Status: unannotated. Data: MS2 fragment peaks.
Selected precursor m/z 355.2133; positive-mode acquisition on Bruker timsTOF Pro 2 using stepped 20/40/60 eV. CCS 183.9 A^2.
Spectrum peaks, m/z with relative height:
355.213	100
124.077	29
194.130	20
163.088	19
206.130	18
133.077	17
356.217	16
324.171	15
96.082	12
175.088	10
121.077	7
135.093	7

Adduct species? [M+H]+. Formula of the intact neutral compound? C20H26N4O2. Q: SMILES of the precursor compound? Cc1ccccc1CC(=O)NCC1CCC(=O)N(C)C1c1nccn1C. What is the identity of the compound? N-{[(2S,3R)-1-methyl-2-(1-methyl-1H-imidazol-2-yl)-6-oxopiperidin-3-yl]methyl}-2-(2-methylphenyl)acetamide.
